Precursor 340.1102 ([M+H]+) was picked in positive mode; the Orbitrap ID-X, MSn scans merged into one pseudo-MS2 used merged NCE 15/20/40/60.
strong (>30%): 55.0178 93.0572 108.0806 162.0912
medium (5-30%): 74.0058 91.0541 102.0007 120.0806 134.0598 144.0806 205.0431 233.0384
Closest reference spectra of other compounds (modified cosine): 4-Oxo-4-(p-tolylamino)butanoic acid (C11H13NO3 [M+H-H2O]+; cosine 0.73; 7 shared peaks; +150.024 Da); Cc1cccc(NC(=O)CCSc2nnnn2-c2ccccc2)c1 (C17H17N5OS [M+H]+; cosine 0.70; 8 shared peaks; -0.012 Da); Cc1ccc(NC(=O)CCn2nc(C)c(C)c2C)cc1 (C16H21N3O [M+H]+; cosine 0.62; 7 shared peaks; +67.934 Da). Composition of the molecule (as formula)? C18H17N3O2S. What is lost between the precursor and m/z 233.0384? C7H9N. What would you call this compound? N-(2-methylphenyl)-3-[(5-phenyl-1,3,4-oxadiazol-2-yl)sulfanyl]propanamide. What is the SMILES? Cc1ccccc1NC(=O)CCSc1nnc(-c2ccccc2)o1.
